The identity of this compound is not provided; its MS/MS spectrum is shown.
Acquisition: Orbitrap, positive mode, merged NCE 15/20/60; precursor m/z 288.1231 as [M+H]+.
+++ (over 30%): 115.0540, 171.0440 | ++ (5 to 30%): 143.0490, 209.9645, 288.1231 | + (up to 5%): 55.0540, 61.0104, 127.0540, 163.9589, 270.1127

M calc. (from [M+H]+): 288.1231 - 1.0073 = 287.1158 Da
The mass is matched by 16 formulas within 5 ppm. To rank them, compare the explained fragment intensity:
C7H19FN5O4P -0.2 ppm, 95%
C16H17NO4 +0.2 ppm, 95%
C9H17N7O2S -2.2 ppm, 90%
Candidate C16H17NO4 preferred (+0.2 ppm, RDBE 9); candidates such as C7H19FN5O4P achieve the same coverage only with more heteroatom kinds.
What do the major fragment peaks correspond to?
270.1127 C16H16NO3+, loss of water (H2O)
171.0440 C11H7O2+, loss of C5H11NO2
143.0490 C10H7O+, loss of C6H11NO3
115.0540 C9H7+, loss of C7H11NO4
Possible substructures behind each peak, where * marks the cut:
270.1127 *C(=O)CCCCNC(=O)c1occc1-c1ccccc1
171.0440 *C(=O)c1occc1-c1ccccc1
143.0490 *c1occc1-c1ccccc1
Our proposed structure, O=C(O)CCCCNC(=O)c1occc1-c1ccccc1, matches the formula C16H17NO4.
